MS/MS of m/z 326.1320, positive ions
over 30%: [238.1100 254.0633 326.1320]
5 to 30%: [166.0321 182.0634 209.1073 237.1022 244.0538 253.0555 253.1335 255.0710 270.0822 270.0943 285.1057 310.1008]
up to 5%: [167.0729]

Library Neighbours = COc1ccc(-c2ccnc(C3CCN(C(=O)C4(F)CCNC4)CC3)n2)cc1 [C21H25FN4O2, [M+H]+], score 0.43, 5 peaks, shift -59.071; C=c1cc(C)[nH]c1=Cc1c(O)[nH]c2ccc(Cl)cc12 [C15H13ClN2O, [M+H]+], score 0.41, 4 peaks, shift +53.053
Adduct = [M+H]+
Candidate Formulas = C18H19N3OS (-0.5 ppm), C13H19F4N3S (+3.5 ppm), C19H20NO2P (+4.8 ppm); 22 CHNOPSFCl formulas within 5 ppm
Formula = C18H19N3OS
Fragments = 310.1008 C17H16N3OS+
Smiles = CNc1nc(-c2ccccc2)c(-c2ncc(C)c(OC)c2C)s1
Instrument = Orbitrap ID-X, MSn scans merged into one pseudo-MS2
Collision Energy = stepped or merged NCE 20/40/45/60
